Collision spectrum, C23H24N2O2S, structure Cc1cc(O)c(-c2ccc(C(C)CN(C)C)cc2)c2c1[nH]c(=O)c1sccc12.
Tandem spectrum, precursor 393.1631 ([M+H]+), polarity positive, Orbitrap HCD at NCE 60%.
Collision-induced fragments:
Tall | 58.065 [C3H8N+], 202.032 [C11H8NOS+], 302.063 [C19H12NOS+], 305.050 [C18H11NO2S+], 306.058 [C18H12NO2S+], 315.125, 320.073 [C19H14NO2S+]
Medium | 230.027 [C12H8NO2S+]
